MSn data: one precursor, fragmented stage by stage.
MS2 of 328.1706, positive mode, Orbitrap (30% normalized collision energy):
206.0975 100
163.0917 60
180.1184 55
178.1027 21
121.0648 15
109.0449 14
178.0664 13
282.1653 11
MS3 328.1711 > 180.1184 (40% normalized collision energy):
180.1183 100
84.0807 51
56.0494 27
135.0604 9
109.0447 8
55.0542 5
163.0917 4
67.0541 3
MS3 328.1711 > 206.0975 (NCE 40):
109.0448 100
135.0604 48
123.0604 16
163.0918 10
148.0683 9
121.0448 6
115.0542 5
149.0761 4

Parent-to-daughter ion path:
C20H23FNO2+ -(C9H8O2)-> C11H15FN+
C20H23FNO2+ -(C8H10O)-> C12H13FNO+
Adduct: [M+H]+
Formula: C20H22FNO2
Smiles: C1CN(C(=O)C(O)Cc2ccccc2)CCC1c1ccc(F)cc1
